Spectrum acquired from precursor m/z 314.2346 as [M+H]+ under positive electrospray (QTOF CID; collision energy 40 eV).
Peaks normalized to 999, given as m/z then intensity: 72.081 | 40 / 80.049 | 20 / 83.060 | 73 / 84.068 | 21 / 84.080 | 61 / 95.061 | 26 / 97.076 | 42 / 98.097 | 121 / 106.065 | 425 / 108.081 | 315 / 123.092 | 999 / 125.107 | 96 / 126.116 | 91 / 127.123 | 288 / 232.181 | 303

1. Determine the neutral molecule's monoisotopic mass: 313.2266
2. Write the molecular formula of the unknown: C18H27N5
3. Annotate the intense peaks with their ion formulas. 232.181 C14H22N3+, 127.123 C7H15N2+, 123.092 C7H11N2+, 108.081 C7H10N+, 106.065 C7H8N+
4. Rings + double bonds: 8
5. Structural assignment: CCC(c1nccn1C)N1CCN(C(C)c2cccnc2)CC1
6. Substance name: 1-[1-(1-methyl-1H-imidazol-2-yl)propyl]-4-[1-(pyridin-3-yl)ethyl]piperazine
